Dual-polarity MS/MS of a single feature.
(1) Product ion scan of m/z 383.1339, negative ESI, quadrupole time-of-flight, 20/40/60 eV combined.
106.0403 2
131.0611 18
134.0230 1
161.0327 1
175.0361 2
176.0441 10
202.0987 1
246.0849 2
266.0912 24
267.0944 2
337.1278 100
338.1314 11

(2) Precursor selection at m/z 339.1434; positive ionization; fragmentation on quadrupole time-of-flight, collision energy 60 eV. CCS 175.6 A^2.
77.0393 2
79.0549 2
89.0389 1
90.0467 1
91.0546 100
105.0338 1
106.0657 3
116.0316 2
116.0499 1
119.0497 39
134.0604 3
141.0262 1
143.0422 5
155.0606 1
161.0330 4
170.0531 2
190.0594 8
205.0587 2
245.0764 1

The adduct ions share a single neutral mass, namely 338.1357 from 383.1339 as [M+HCOO]-, 338.1361 from 339.1434 as [M+H]+.
{"formula": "C16H17F3N4O", "fragments": "from the [M+HCOO]- precursor, 337.1278 C16H16F3N4O-; 266.0912 C13H11F3N3-; 176.0441 C6H5F3N3-; 131.0611 C8H7N2-", "smiles": "CCNC(=O)c1cccc(CNc2nc(C)cc(C(F)(F)F)n2)c1", "name": "N-ethyl-3-({[4-methyl-6-(trifluoromethyl)pyrimidin-2-yl]amino}methyl)benzamide"}
